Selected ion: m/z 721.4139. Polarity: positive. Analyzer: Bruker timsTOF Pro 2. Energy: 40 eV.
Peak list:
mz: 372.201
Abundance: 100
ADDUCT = [2M+Na]+
FORMULA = C17H27N5O3
PRECURSOR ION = C34H54N10NaO6+
FRAGMENTS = 372.201 C17H27N5NaO3+
RDBE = 7
